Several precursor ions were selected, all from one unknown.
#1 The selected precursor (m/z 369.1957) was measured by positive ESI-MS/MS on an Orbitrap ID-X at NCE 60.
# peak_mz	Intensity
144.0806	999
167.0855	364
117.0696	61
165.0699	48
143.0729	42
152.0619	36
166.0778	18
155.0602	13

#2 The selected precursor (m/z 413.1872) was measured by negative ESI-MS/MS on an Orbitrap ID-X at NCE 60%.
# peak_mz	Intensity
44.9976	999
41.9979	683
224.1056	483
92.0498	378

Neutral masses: 368.1884 from 369.1957 as [M+H]+, 368.1890 from 413.1872 as [M+HCOO]-.
Question: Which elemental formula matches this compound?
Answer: C25H24N2O
Question: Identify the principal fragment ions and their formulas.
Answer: from the [M+H]+ precursor, 167.0855 C13H11+, 165.0699 C13H9+, 144.0806 C10H10N+, 143.0729 C10H9N+, 117.0696 C9H9+
Question: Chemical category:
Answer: Benzene and substituted derivatives / Diphenylmethanes
Question: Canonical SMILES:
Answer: O=C(CC(c1ccccc1)c1ccccc1)NCCc1c[nH]c2ccccc12
